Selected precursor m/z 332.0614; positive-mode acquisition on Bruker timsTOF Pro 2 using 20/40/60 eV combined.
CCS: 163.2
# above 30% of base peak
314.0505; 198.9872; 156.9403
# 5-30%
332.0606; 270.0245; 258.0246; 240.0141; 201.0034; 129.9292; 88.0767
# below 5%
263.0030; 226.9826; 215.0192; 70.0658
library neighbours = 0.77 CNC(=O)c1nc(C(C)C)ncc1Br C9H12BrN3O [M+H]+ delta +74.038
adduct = [M+H]+
neutral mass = 331.0532
formula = C12H18BrN3O3
fragments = 314.0505 C12H17BrN3O2+; 240.0141 C9H11BrN3+; 198.9872 C7H8BrN2+; 156.9403 C4H2BrN2+; 88.0767 C4H10NO+
groups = amide; alcohol; pyrimidine; aryl bromide
smiles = CC(C)c1ncc(Br)c(C(=O)N(C)CC(O)CO)n1
